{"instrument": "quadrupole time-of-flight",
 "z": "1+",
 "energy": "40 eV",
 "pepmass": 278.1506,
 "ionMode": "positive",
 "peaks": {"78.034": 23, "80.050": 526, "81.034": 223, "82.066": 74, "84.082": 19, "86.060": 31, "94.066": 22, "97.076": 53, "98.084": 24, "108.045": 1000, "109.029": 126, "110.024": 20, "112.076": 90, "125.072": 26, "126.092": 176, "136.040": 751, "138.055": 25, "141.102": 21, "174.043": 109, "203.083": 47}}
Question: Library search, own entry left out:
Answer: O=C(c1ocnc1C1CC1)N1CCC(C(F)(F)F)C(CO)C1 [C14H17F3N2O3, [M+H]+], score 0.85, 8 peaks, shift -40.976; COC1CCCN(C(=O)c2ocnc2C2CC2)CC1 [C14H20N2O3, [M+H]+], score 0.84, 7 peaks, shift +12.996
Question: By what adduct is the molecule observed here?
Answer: [M+H]+
Question: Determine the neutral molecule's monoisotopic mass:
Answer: 277.1426
Question: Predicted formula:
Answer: C14H19N3O3
Question: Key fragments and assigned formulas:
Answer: 136.040 C7H6NO2+; 126.092 C7H12NO+; 108.045 C6H6NO+; 81.034 C5H5O+; 80.050 C5H6N+
Question: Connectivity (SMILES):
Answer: CN1CCOC2CN(C(=O)c3ocnc3C3CC3)CC21
Question: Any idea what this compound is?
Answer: 5-[(4aS,7aR)-4-methyl-octahydropyrrolo[3,4-b][1,4]oxazine-6-carbonyl]-4-cyclopropyl-1,3-oxazole
